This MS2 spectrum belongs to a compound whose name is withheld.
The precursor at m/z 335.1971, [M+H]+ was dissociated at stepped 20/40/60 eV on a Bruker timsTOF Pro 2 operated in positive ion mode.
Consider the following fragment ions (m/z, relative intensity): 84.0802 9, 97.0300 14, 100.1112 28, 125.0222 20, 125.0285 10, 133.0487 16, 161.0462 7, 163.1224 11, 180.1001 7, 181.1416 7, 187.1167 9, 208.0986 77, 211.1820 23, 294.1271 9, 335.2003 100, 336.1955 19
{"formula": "C18H26N2O4", "smiles": "O=C(C1CCCN(Cc2cc(=O)c(O)co2)C1)N1CCCCCC1", "name": "2-{[3-(azepane-1-carbonyl)piperidin-1-yl]methyl}-5-hydroxy-4H-pyran-4-one"}
